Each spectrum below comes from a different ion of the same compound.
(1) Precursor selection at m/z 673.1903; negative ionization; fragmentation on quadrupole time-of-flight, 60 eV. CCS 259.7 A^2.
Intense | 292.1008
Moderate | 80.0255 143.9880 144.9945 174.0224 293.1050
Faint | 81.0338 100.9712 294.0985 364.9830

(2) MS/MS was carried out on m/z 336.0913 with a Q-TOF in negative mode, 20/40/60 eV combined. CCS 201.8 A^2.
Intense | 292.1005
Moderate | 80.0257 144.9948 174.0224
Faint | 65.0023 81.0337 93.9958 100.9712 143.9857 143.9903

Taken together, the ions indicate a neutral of 337.0988 from 673.1903 as [2M-H]-, 337.0986 from 336.0913 as [M-H]-.
1. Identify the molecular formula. C16H19NO5S
2. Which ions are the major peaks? from the [2M-H]- precursor, 292.1008 C15H18NO3S-, 174.0224 C6H8NO3S-, 143.9880 C5H4O3S-, 81.0338 C5H5O-, 80.0255 C5H4O-
3. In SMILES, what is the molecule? Cc1ccccc1C(C)N(C)S(=O)(=O)c1cc(C(=O)O)oc1C
